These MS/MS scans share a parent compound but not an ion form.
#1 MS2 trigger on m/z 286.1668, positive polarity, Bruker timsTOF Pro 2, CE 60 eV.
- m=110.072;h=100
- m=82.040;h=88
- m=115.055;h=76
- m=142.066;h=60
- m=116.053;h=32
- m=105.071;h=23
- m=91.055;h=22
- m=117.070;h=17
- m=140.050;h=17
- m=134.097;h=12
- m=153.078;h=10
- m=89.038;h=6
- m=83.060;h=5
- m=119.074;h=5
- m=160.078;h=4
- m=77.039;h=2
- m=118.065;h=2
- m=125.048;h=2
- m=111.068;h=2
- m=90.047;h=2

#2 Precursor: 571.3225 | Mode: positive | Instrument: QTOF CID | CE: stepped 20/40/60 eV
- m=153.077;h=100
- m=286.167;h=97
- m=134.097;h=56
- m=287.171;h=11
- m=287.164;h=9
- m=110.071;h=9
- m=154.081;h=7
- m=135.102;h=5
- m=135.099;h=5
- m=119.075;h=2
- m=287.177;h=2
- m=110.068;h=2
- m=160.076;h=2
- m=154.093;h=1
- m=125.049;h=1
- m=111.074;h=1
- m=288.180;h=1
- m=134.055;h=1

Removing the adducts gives 285.1595 from 286.1668 as [M+H]+, 285.1576 from 571.3225 as [2M+H]+.
1. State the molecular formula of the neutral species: C15H19N5O
2. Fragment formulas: from the [2M+H]+ precursor, 286.167 C15H20N5O+, 153.077 C6H9N4O+, 134.097 C9H12N+, 110.071 C5H8N3+
3. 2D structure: CCn1cnnc1CNC(=O)N1CCc2ccccc2C1
